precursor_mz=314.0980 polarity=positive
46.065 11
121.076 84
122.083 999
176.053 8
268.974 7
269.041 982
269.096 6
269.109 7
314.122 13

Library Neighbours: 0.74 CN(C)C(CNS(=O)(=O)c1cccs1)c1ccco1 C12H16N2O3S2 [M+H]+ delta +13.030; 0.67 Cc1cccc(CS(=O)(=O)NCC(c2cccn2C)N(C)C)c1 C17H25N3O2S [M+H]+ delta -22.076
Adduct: [M+H]+
Neutral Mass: 313.0919
Formula: C13H19N3O2S2
Fragments: 269.041 C11H13N2O2S2+, 122.083 C7H10N2+, 121.076 C7H9N2+
Smiles: CN(C)C(CNS(=O)(=O)c1cccs1)c1cccn1C
Instrument: Orbitrap ID-X
Collision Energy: NCE 15%
